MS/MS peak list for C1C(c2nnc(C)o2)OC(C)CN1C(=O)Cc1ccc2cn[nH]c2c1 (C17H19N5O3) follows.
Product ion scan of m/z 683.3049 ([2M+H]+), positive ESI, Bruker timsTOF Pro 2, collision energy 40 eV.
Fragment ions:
LARGE [> 30 %] at m/z 342.1567, 184.1076.
MEDIUM [5–30 %] at m/z 166.0965, 159.0565, 131.0602.
SMALL [≤ 5 %] at m/z 228.0893.
CCS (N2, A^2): 246.4
